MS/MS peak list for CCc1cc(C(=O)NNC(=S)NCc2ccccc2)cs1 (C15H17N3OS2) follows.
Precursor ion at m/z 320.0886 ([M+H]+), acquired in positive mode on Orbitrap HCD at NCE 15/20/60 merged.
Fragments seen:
{"Mz": [59.024, 67.054, 85.010, 91.054, 95.049, 108.081, 111.026, 113.042, 119.085, 120.081, 139.021, 171.059, 183.048, 184.051, 213.015, 320.089], "RelativeIntensity": [52, 39, 116, 200, 24, 78, 39, 278, 38, 77, 608, 1000, 31, 30, 54, 52]}
